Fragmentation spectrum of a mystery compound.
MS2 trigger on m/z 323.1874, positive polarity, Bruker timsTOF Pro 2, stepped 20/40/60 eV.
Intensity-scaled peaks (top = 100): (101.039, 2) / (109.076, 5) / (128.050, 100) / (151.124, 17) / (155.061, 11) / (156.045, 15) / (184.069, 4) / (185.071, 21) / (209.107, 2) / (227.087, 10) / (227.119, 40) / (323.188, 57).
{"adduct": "[M+H]+", "formula": "C19H22N4O", "groups": "amide; benzene ring; pyridine; pyrazole", "smiles": "Cc1cc(C)n(CC(C)CNC(=O)c2ccc3ccccc3n2)n1"}
